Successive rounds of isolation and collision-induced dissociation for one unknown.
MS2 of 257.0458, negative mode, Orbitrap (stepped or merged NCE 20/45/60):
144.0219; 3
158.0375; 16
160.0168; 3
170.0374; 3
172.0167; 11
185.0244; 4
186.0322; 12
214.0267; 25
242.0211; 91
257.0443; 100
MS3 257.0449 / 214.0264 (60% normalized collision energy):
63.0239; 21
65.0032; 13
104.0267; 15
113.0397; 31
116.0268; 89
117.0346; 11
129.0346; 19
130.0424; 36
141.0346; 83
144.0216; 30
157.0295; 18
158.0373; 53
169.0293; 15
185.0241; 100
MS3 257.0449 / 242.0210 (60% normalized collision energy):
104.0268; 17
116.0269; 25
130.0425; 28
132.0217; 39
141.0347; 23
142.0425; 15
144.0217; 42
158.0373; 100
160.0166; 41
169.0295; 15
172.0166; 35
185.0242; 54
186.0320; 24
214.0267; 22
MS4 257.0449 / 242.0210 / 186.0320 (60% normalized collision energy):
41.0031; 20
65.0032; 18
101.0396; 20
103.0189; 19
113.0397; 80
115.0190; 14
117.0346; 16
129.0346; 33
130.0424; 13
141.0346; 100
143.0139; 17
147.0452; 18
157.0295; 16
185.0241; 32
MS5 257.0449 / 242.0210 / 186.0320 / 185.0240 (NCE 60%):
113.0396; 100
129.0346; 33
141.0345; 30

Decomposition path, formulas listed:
C14H9O5-, minus C2H3O gives C12H6O4-
C14H9O5-, minus CH3 gives C13H6O5-, minus C2O2 gives C11H6O3-, minus H gives C11H5O3-
Give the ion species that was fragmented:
[M-H]-
Top-ranked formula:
C14H10O5
Identify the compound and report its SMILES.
COc1cc(O)cc2oc3cc(O)ccc3c(=O)c12
